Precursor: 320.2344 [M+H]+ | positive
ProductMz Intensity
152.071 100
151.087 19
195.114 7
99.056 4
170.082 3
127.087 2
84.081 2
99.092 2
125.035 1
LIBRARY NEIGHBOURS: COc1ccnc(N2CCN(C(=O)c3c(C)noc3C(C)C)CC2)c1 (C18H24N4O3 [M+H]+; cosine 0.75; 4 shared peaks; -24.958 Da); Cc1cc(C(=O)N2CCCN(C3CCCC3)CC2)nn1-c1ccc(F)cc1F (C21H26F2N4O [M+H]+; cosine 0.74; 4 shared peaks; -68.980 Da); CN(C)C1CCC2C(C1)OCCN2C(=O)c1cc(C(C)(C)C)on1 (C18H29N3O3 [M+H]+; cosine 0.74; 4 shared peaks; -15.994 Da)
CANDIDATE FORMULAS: C16H34NO3P (-1.6 ppm), C18H29N3O2 (+3.6 ppm), C23H29N (-9.0 ppm); 10 CHNOPSFCl formulas within 10 ppm
FORMULA: C18H29N3O2
SMILES: CC(C)(C)c1cc(C(=O)N2CCCN(C3CCCC3)CC2)no1
INSTRUMENT: Bruker timsTOF Pro 2
COLLISION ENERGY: 60 eV
